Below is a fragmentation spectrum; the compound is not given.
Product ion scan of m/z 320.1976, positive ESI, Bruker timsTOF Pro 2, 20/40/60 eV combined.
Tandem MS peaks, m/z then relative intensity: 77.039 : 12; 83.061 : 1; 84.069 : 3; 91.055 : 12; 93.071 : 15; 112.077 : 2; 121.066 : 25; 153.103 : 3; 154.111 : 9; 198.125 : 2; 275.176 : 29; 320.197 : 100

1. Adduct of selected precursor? [M+H]+
2. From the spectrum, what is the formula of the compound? C17H25N3O3
3. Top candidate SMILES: NC(=O)C1(N2CCN(Cc3ccc(CO)cc3)CC2)CCOC1
